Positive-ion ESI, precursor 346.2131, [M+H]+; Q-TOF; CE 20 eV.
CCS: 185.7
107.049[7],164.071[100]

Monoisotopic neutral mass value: 345.2052
Anyone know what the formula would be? C19H27N3O3
Elemental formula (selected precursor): C19H28N3O3+
Main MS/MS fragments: 164.071 C9H10NO2+, 107.049 C7H7O+
Total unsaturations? 8
Structural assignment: CC1CN(C(=O)C2CC2)CCC1NCc1ccc(OCC(N)=O)cc1
